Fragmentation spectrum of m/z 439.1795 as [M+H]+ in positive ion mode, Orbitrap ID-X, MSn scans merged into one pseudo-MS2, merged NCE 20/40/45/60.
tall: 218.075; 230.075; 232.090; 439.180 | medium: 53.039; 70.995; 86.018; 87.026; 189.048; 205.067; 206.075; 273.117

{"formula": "C23H26N4O3S", "groups": "amide, methoxy, benzene ring, pyridine, piperazine, thiazole", "name": "1-{4-[5-(4,5-DIMETHYL-1,3-THIAZOL-2-YL)PYRIDIN-2-YL]PIPERAZIN-1-YL}-2-(4-METHOXYPHENOXY)ETHAN-1-ONE", "smiles": "C1CN(C(=O)COc2ccc(OC)cc2)CCN1c1ccc(-c2nc(C)c(C)s2)cn1"}
